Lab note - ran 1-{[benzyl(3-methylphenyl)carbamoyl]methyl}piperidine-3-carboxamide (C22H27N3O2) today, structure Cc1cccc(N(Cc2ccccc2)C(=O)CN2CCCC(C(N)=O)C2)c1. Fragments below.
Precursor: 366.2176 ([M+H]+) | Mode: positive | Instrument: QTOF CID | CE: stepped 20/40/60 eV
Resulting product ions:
{84.0810;17.7[C5H10N+]  91.0548;3.7[C7H7+]  96.0813;2.3[C6H10N+]  98.0607;18.2[C5H8NO+]  112.0764;11.3[C6H10NO+]  124.0764;8.0[C7H10NO+]  141.1031;100.0[C7H13N2O+]  152.0712;2.7[C8H10NO2+]  366.2184;43.3[C22H28N3O2+]}
Collision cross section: 195.1
